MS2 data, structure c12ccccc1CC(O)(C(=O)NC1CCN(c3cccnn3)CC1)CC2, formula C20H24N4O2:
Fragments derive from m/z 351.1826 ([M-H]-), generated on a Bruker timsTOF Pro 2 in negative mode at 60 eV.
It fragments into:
93.0452 5 C5H5N2-
94.0410 42 C4H4N3-
120.0556 15 C6H6N3-
127.0542 42 C10H7-
128.0616 35 C10H8-
129.0701 100 C10H9-
131.0476 4
143.0498 37 C10H7O-
143.0850 11 C11H11-
145.0646 19 C10H9O-
147.0665 7 C7H7N4-
169.0655 29 C12H9O-
170.0597 4 C11H8NO-
171.0839 6
183.0796 5 C13H11O-
196.0765 13 C13H10NO-
198.0941 4 C13H12NO-
203.0931 6 C10H11N4O-
224.1068 4 C15H14NO-
226.1243 7 C15H16NO-
Collision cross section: 201.8
